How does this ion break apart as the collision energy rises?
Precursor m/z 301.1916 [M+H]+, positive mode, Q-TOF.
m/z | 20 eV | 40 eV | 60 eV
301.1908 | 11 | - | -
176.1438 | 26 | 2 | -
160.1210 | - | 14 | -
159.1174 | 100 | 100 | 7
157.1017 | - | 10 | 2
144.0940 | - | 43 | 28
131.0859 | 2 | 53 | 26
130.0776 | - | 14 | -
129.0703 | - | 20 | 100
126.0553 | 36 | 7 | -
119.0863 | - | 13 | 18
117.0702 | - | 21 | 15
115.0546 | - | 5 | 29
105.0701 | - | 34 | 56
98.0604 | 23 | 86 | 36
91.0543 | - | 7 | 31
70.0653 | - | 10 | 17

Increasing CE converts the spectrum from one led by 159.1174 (C12H15+) to one led by 129.0703 (C10H9+).
Label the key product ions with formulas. 176.1438 C12H18N+, 159.1174 C12H15+, 157.1017 C12H13+, 144.0940 C11H12+, 131.0859 C10H11+, 130.0776 C10H10+, 129.0703 C10H9+, 126.0553 C6H8NO2+
What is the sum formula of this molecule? C18H24N2O2
Output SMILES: Cc1ccc2c(c1)CN(C(=O)CN1CCCC1=O)C(C)(C)C2
Can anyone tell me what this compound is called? 1-[2-oxo-2-(3,3,7-trimethyl-1,2,3,4-tetrahydroisoquinolin-2-yl)ethyl]pyrrolidin-2-one
